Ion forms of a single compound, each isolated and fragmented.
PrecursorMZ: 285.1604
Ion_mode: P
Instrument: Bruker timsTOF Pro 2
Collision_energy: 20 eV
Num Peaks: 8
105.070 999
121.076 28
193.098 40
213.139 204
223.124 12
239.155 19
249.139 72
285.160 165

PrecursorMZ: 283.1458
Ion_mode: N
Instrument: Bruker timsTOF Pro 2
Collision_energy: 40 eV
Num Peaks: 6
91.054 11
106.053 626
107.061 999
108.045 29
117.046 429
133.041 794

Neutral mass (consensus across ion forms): 284.1531 from 285.1604 as [M+H]+, 284.1531 from 283.1458 as [M-H]-
Q: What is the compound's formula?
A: C17H20N2O2
Q: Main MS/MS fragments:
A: from the [M-H]- precursor, 133.041 C7H5N2O-; 117.046 C7H5N2-; 107.061 C6H7N2-; 106.053 C6H6N2-
Q: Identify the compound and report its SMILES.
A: Cc1ccccc1CNc1ccccc1NC(=O)C(C)O
Q: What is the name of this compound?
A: 2-hydroxy-N-(2-{[(2-methylphenyl)methyl]amino}phenyl)propanamide
